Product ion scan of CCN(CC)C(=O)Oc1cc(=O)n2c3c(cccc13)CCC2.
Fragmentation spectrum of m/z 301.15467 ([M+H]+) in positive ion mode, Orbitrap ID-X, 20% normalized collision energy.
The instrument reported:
>30%	100.07557 [C5H10NO+]; 301.15494 [C17H21N2O3+]
5-30%	72.04426 [C3H6NO+]
<5%	230.11765
